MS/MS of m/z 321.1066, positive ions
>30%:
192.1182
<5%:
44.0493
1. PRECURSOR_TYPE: [M+H]+
2. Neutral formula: C16H17FN2O2S
3. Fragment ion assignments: 192.1182 C12H15FN+
4. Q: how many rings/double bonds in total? 9
5. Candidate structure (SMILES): O=C(O)c1csc(CN2CCCC2Cc2ccc(F)cc2)n1
6. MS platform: Orbitrap ID-X
7. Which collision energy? NCE 30%
